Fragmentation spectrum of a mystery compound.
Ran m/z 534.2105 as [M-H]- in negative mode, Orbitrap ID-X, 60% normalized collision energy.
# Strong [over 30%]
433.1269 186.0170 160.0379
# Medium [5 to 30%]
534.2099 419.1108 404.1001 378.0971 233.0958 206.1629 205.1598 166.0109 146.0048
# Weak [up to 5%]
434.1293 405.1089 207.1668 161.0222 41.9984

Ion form [M-H]-; neutral M computed as 534.2105 + 1.0073 = 535.2178.
Searched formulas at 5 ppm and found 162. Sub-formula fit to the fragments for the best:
C25H35FN5O3PS -0.8 ppm, 85%
C19H43ClN5O4PS2 -0.9 ppm, 84%
C20H43Cl2N5O3S2 -1.2 ppm, 84%
C29H28F3N5O2 -3.2 ppm, 97%
Most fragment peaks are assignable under C29H28F3N5O2, so it is kept (-3.2 ppm, RDBE 17).
Annotated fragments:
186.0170 C8H3F3NO-, loss of C21H24N4O
166.0109 C8H2F2NO-, loss of C21H25FN4O
160.0379 C7H5F3N-, loss of C22H22N4O2
146.0048 C8HFNO-, loss of C21H26F2N4O
41.9984 CNO-, loss of C28H27F3N4O; cyanate
Bond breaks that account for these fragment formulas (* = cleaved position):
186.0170 *C(=O)Nc1cccc(C(F)(F)F)c1
160.0379 *Nc1cccc(C(F)(F)F)c1
It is AMG-47a, C29H28F3N5O2; SMILES string Cc1ccc(C(=O)Nc2cccc(C(F)(F)F)c2)cc1-c1ccc2nc(NCCN3CCOCC3)ncc2c1.
